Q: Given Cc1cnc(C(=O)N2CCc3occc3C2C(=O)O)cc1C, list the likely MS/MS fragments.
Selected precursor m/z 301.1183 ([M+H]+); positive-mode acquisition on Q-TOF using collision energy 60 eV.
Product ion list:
106.0658 = 100% C7H8N+,
77.0394 = 59% C6H5+,
79.0550 = 40% C6H7+,
105.0342 = 9% C7H5O+,
95.0132 = 7% C5H3O2+,
124.0768 = 6% C7H10NO+,
122.0609 = 4% C7H8NO+,
95.0495 = 4% C6H7O+
